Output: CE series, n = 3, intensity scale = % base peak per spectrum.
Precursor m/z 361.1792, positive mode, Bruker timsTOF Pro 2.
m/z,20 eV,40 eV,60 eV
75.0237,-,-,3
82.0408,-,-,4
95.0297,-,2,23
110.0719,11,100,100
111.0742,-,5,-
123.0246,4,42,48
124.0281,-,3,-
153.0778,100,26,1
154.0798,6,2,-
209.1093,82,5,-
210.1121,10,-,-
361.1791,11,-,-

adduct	[M+H]+
fragments	209.1093 C11H14FN2O+; 123.0246 C7H4FO+; 95.0297 C6H4F+
formula	C17H21FN6O2
smiles	c1cc(C(=O)N2CCN(C(=O)NC(C)c3ncnn3C)CC2)ccc1F
